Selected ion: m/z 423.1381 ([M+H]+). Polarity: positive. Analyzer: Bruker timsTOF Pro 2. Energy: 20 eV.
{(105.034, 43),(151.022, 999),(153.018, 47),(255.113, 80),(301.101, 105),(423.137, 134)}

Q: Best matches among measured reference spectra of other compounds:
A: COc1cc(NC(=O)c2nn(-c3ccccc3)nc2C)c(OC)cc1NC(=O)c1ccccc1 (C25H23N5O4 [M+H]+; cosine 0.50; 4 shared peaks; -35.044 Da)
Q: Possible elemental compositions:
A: C23H22N2O4S (+1.9 ppm), C13H23FN8O3S2 (-2.4 ppm), C14H22N4O11 (+5.5 ppm); 224 CHNOPSFCl formulas within 10 ppm
Q: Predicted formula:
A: C23H22N2O4S
Q: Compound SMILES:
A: COc1cc(NC(=O)c2cc3c(s2)CCC3)c(OC)cc1NC(=O)c1ccccc1
Q: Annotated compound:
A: N-(4-benzamido-2,5-dimethoxyphenyl)-4H,5H,6H-cyclopenta[b]thiophene-2-carboxamide
